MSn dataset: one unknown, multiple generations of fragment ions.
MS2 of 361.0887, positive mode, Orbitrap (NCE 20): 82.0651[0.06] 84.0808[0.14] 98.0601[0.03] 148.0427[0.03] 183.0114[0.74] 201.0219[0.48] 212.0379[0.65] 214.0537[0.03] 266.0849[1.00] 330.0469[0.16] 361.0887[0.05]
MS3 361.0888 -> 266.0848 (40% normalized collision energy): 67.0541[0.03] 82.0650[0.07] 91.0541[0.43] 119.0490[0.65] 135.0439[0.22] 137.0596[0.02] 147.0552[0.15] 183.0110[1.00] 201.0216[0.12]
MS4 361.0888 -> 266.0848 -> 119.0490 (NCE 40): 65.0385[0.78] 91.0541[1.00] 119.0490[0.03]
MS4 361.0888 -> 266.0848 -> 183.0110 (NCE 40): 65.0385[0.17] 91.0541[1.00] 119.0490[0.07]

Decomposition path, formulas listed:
C14H21N2O5S2+ -(CH5NO2S)-> C13H16NO3S+ -(C5H9NO2S)-> C8H7O+
C14H21N2O5S2+ -(CH5NO2S)-> C13H16NO3S+ -(C5H9N)-> C8H7O3S+
{"adduct": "[M+H]+", "formula": "C14H20N2O5S2", "smiles": "CNS(=O)(=O)C1CCN(S(=O)(=O)c2cccc3c2OCC3)CC1"}
